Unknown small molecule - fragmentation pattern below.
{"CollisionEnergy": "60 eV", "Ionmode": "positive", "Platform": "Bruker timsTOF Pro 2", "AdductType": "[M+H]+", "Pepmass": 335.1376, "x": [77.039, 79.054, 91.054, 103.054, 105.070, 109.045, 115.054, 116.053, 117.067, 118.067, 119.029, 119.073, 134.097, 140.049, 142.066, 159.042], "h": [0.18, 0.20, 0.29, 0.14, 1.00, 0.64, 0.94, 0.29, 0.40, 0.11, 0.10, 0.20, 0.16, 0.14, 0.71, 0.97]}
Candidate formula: C18H17F3N2O. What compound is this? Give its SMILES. O=C(NCc1cccc(C(F)(F)F)c1)N1CCc2ccccc2C1.
